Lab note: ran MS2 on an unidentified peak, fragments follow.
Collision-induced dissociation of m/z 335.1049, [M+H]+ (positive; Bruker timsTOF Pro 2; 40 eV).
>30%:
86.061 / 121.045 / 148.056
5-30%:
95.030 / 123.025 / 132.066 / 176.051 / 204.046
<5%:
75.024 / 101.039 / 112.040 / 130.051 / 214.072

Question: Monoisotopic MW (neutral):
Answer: 334.0965
Question: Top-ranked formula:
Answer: C16H15FN2O5
Question: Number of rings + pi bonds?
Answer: 10
Question: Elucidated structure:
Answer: C1(C(=O)O)CN(C(=O)Cc2coc(-c3ccc(F)cc3)n2)CCO1
